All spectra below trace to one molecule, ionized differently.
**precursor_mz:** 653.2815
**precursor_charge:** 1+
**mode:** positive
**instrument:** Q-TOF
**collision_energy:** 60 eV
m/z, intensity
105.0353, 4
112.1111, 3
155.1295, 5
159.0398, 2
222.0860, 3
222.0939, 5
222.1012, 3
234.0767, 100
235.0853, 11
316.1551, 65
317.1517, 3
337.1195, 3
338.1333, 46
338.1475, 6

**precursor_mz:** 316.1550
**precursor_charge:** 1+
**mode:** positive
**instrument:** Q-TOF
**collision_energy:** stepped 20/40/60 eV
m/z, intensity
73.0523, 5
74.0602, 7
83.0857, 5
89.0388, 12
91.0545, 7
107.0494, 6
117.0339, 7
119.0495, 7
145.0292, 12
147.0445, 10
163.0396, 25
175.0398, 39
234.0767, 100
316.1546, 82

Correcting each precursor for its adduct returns 315.1461 from 653.2815 as [2M+Na]+, 315.1477 from 316.1550 as [M+H]+.
State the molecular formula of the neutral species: C18H21NO4. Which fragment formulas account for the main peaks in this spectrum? from the [2M+Na]+ precursor, 338.1333 C18H21NNaO4+; 234.0767 C12H12NO4+; 155.1295 C9H17NO+. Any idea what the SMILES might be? CN(C(=O)COc1ccc2ccc(=O)oc2c1)C1CCCCC1.
